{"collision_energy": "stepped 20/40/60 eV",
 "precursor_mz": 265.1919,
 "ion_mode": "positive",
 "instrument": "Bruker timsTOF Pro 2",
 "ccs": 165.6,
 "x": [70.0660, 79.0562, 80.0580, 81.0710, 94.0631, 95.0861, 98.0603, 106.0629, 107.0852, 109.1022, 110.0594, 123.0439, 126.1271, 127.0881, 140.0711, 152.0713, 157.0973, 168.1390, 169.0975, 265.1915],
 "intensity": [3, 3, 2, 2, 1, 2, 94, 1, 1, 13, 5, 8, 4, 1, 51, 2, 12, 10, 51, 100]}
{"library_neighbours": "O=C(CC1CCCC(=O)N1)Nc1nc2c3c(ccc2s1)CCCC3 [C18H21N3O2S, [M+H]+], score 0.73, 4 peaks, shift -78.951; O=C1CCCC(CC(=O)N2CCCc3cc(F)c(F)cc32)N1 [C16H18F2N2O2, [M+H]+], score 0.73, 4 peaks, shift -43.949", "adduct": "[M+H-H2O]+", "neutral_mass": "282.1943", "formula": "C15H26N2O3", "precursor_ion": "C15H25N2O2+", "fragments": "169.0975 C8H13N2O2+; 168.1390 C10H18NO+; 157.0973 C7H13N2O2+; 140.0711 C7H10NO2+; 123.0439 C7H7O2+; 110.0594 C6H8NO+; 109.1022 C8H13+; 98.0603 C5H8NO+", "smiles": "CC1(C)CCCC1(O)CNC(=O)CC1CCCC(=O)N1", "name": "N-[(1-hydroxy-2,2-dimethylcyclopentyl)methyl]-2-(6-oxopiperidin-2-yl)acetamide"}
